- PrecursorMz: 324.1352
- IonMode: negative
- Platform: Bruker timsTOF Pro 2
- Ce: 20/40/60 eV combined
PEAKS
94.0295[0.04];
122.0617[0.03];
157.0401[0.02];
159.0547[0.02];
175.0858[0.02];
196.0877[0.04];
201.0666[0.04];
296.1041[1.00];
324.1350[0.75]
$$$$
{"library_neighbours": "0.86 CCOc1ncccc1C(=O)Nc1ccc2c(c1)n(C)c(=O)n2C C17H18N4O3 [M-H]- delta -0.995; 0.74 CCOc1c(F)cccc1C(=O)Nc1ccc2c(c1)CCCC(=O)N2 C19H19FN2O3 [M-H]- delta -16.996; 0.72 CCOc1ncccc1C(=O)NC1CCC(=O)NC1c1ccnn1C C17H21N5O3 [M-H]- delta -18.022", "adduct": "[M-H]-", "neutral_mass": "325.1426", "candidate_formulas": "C18H19N3O3 (-0.5 ppm), C15H23ClF3NO (+1.4 ppm), C11H25ClN5O2P (-3.0 ppm), C11H24FN5OS2 (+5.7 ppm), C9H24N7O2PS (-7.7 ppm); 38 CHNOPSFCl formulas within 10 ppm", "formula": "C18H19N3O3", "smiles": "CC(=O)N1CCc2cc(NC(=O)c3coc(C4CCC4)n3)ccc21"}
